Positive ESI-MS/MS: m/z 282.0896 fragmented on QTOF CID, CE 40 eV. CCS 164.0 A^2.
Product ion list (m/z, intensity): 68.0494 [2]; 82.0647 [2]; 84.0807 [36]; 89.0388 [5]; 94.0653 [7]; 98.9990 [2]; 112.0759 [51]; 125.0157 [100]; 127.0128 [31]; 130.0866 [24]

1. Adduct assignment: [M+H]+
2. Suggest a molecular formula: C14H16ClNO3
3. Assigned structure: O=C(O)C1CCN(C(=O)Cc2cccc(Cl)c2)CC1
